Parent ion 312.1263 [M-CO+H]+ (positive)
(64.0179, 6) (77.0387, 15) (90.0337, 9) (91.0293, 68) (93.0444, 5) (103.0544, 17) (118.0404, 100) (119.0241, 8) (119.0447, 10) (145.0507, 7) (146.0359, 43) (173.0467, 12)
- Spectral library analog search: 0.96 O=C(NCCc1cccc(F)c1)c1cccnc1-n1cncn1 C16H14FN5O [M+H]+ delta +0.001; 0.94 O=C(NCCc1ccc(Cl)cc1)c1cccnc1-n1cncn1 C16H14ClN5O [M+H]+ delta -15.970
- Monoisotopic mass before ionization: 339.1154
- Which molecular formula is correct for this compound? C17H17N5OS
- Major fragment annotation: 118.0404 C6H4N3+; 91.0293 C5H3N2+; 90.0337 C6H4N+
- Which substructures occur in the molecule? thiophene; pyrimidine
- Elucidated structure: Cc1nc(O)c2c(n1)CN(c1nc(C)nc3sc4c(c13)CCC4)C2
- Which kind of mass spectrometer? Bruker timsTOF Pro 2
- Energy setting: 60 eV
- CCS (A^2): 166.2
